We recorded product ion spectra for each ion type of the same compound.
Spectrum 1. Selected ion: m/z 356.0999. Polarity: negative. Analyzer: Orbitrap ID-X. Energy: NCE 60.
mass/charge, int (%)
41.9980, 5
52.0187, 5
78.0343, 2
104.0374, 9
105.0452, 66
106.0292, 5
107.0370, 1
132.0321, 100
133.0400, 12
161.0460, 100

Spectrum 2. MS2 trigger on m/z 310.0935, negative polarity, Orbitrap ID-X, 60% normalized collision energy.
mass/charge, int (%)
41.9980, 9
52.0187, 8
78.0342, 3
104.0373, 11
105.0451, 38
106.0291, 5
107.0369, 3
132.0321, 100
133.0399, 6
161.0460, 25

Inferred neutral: 311.1017 from 356.0999 as [M+HCOO]-, 311.1008 from 310.0935 as [M-H]-
FORMULA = C15H13N5O3
FRAGMENTS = from the [M+HCOO]- precursor, 133.0400 C7H5N2O-; 106.0292 C6H4NO-; 105.0452 C6H5N2-; 104.0374 C6H4N2-; 41.9980 CNO-
SMILES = COc1ccc(NC(=O)Nc2ccc3[nH]nnc(=O)c3c2)cc1
